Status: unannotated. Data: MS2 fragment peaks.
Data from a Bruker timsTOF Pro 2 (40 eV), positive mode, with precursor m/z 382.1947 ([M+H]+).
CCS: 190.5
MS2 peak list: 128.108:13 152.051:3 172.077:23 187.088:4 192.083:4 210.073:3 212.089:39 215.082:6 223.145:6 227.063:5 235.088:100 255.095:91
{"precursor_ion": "C19H26F2N3O3+", "formula": "C19H25F2N3O3", "smiles": "C1CCOCC12CN(C(=O)NC1CCN(c3ccccc3OC(F)F)C1)C2", "name": "N-{1-[2-(difluoromethoxy)phenyl]pyrrolidin-3-yl}-6-oxa-2-azaspiro[3.5]nonane-2-carboxamide"}
